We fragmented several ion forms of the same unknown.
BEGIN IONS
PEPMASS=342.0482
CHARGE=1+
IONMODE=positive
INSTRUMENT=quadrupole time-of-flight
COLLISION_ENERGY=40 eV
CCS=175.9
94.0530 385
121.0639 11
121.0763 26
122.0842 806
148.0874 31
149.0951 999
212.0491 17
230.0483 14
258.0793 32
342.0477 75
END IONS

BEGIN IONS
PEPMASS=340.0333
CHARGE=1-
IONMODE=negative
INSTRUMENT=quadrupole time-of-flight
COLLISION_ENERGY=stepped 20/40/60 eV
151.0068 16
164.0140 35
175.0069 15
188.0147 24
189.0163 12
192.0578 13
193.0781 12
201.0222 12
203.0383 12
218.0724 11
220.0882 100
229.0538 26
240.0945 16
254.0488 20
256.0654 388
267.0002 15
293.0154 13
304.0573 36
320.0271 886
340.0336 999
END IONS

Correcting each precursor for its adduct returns 341.0409 from 342.0482 as [M+H]+, 341.0406 from 340.0333 as [M-H]-.
- Deduce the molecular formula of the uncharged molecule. C14H13ClFN3O2S
- Main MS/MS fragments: from the [M+H]+ precursor, 148.0874 C8H10N3+; 122.0842 C7H10N2+; 94.0530 C5H6N2+
- Which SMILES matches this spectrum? c1(NS(=O)(=O)c2c(F)cccc2Cl)cnc2c(n1)CCCC2
